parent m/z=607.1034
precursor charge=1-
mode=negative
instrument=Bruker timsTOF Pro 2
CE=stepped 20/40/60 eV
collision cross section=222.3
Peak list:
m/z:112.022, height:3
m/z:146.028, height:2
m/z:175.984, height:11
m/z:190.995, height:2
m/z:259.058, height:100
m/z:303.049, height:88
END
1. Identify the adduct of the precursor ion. [2M-H]-
2. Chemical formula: C11H16N2O4S2
3. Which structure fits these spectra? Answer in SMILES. Cc1nc(C)c(S(=O)(=O)N2CC(C)C(C(=O)O)C2)s1
